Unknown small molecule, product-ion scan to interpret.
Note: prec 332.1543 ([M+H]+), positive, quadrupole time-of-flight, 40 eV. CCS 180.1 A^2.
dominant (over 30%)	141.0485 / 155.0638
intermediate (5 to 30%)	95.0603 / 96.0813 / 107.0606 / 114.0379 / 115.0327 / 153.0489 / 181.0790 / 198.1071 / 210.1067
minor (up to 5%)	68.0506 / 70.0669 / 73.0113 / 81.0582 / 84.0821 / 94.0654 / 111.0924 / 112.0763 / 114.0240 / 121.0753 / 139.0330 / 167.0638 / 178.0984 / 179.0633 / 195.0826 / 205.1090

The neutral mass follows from [M+H]+ as 332.1543 - 1.0073 = 331.1470 Da.
Taking C16H21N5OS from the 43 candidates at 10 ppm (+1.0 ppm error, RDBE 9).
Top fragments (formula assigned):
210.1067 C10H16N3S+, loss of C6H6N2O
198.1071 C9H16N3S+, loss of C7H6N2O
155.0638 C7H11N2S+, loss of C9H11N3O
141.0485 C6H9N2S+, loss of C10H13N3O
115.0327 C4H7N2S+, loss of C12H15N3O
107.0606 C6H7N2+, loss of C10H15N3OS
96.0813 C6H10N+, loss of C10H12N4OS
The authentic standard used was 2-[3-methyl-4-(4-methyl-1,3-thiazol-2-yl)piperazin-1-yl]-N-(pyridin-3-yl)acetamide, C16H21N5OS, SMILES s1cc(C)nc1N1CCN(CC(=O)Nc2cccnc2)CC1C.
